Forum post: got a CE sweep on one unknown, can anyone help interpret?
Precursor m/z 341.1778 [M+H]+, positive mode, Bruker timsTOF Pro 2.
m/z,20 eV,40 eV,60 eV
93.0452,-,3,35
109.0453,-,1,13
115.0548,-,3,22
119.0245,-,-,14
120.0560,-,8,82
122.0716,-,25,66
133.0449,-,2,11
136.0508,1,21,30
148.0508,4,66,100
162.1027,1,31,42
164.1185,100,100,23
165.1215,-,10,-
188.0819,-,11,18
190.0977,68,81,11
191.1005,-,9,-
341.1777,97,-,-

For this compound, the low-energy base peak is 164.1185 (C9H14N3+) and the high-energy base peak is 148.0508 (C7H6N3O+).
1. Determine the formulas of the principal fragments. 190.0977 C10H12N3O+; 188.0819 C10H10N3O+; 164.1185 C9H14N3+; 162.1027 C9H12N3+; 148.0508 C7H6N3O+; 136.0508 C6H6N3O+; 133.0449 C9H6F+; 122.0716 C6H8N3+
2. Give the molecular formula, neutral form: C19H21FN4O
3. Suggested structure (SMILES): N(C(=O)Nc1cccnc1N1CCCC1)C1CC1c1cccc(F)c1
4. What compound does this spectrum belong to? 3-[(1R,2S)-2-(3-fluorophenyl)cyclopropyl]-1-[2-(pyrrolidin-1-yl)pyridin-3-yl]urea
